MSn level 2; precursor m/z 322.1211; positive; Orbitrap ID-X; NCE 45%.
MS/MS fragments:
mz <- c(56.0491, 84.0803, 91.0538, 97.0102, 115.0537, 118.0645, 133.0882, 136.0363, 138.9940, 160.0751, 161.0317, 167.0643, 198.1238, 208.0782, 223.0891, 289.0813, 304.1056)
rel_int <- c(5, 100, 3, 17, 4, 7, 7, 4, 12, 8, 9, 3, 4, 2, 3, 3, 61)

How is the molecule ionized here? [M+H]+
Neutral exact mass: 321.1147
Formula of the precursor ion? C15H20N3O3S+
Interpreted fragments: 198.1238 C9H16N3O2+; 118.0645 C8H8N+; 97.0102 C5H5S+; 84.0803 C5H10N+; 56.0491 C3H6N+
Fragment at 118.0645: C8H8N+
m/z 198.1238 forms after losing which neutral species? C6H4OS
Any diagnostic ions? 84.0803 = tetrahydropyridinium (piperidine type)
Neutral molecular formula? C15H19N3O3S
How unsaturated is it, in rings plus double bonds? 8
Groups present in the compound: amide; piperidine; thiophene
Which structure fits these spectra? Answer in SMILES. Cc1noc(COC2CCCN(C(=O)Cc3ccsc3)C2)n1
